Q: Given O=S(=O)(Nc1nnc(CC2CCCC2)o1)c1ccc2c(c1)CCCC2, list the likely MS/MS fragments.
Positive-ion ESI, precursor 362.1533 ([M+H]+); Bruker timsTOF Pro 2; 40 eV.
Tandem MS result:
  Ion m/z        RA
  91.0549       340
 115.0550        36
 116.0629        94
 129.0708       110
 131.0864       999
 159.0923        86
 195.0477        30
CCS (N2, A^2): 193.7
